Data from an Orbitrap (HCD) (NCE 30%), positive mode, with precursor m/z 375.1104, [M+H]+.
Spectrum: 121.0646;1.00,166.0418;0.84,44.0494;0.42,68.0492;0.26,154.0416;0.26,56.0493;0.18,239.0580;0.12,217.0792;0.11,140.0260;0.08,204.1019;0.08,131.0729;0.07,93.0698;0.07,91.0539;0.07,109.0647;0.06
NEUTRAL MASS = 374.1033
PRECURSOR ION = C19H20ClN2O4+
FRAGMENTS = 166.0418 C9H9ClN+, 154.0416 C8H9ClN+, 121.0646 C8H9O+, 68.0492 C4H6N+, 44.0494 C2H6N+
FORMULA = C19H19ClN2O4
RDBE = 11
GROUPS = amide; carbamate; benzene ring; aryl chloride
SMILES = c1ccc(N2CC(CNC(=O)COc3ccccc3C)OC2=O)cc1Cl
